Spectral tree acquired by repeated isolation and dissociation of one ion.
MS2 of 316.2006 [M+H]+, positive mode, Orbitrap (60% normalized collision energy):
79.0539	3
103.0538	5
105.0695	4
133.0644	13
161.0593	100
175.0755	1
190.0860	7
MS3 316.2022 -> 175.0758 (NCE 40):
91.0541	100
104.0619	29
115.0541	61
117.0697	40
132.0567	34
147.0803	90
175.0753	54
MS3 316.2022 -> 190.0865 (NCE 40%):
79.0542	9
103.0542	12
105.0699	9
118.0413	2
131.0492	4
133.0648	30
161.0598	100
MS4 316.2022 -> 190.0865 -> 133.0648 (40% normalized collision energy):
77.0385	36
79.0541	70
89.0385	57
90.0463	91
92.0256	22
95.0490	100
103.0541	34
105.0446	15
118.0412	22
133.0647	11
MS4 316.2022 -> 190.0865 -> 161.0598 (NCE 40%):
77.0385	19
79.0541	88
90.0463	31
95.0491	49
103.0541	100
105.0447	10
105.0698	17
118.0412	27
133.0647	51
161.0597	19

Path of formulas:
C18H26N3O2+ -(C7H15N3)-> C11H11O2+
C18H26N3O2+ -(C7H14N2)-> C11H12NO2+ -(C2H3NO)-> C9H9O+
C18H26N3O2+ -(C7H14N2)-> C11H12NO2+ -(CH3N)-> C10H9O2+
Formula: C18H25N3O2
Smiles: COc1ccc(C(=O)N2CC3CCCC3(N)C2)c2c1CNCC2
